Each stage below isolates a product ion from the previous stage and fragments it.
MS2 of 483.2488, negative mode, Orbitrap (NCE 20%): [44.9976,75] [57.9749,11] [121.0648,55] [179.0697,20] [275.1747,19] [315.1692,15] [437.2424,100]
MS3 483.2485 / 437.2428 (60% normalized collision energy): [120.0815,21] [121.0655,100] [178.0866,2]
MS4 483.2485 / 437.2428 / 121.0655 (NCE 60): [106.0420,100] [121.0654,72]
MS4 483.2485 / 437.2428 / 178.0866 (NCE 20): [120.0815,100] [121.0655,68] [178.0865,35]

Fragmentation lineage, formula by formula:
C27H35N2O6-, minus CH2O2 gives C26H33N2O4-, minus C18H24N2O3 gives C8H9O-
C27H35N2O6-, minus CH2O2 gives C26H33N2O4-, minus C16H21NO2 gives C10H12NO2-
{"adduct": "[M+HCOO]-", "formula": "C26H34N2O4", "smiles": "Cc1ccc(C)c(OCC(=O)NC2CCCCC2NC(=O)COc2cc(C)ccc2C)c1"}
